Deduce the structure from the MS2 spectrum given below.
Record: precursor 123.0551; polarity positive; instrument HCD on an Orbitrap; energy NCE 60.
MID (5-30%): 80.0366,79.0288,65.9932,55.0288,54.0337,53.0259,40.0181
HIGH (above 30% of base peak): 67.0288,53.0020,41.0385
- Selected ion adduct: [M+H-H2O]+
- Computed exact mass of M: 140.0586
- Assign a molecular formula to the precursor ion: C6H7N2O+
- Major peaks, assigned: 80.0366 C4H4N2+, 79.0288 C4H3N2+, 67.0288 C3H3N2+
- Write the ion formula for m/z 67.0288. C3H3N2+
- What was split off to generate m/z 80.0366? C2H3O
- Neutral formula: C6H8N2O2
- How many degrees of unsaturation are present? 4
- Groups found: carboxylic acid, pyrazole
- Suggested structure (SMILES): CCc1cc(C(=O)O)n[nH]1
